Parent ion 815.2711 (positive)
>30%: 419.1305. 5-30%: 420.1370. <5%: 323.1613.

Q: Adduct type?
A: [2M+Na]+
Q: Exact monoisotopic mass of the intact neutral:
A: 396.1409
Q: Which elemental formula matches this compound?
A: C18H19F3N4O3
Q: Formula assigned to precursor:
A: C36H38F6N8NaO6+
Q: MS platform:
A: Bruker timsTOF Pro 2
Q: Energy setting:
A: 40 eV
Q: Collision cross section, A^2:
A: 258.2
